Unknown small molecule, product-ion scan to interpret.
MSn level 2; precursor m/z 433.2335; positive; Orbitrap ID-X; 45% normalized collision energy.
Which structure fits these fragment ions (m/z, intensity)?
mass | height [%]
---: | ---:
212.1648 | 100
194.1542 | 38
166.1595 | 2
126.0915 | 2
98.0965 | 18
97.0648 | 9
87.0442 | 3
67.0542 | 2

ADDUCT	[M+H]+
FORMULA	C23H32N2O6
SMILES	OC1(CN2CCC(COc3noc4cccc(OC5CCOC5)c34)CC2)CCOCC1
